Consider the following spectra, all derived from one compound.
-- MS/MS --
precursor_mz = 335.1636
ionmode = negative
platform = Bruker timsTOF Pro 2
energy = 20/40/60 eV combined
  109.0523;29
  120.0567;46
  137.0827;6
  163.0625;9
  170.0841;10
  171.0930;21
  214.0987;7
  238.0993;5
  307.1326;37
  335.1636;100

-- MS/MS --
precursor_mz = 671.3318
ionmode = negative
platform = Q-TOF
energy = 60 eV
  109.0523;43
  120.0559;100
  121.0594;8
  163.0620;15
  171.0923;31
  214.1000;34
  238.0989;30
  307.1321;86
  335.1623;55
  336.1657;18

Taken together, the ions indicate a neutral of 336.1709 from 335.1636 as [M-H]-, 336.1695 from 671.3318 as [2M-H]-.
1. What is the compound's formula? C18H20N6O
2. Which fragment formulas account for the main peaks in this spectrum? from the [M-H]- precursor, 307.1326 C16H15N6O-, 171.0930 C11H11N2-, 170.0841 C11H10N2-, 120.0567 C6H6N3-, 109.0523 C4H5N4-
3. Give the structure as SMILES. c1nc(C2CC2)n2c(C)c(C(=O)NC3(c4nnc[nH]4)CCC3)ccc12
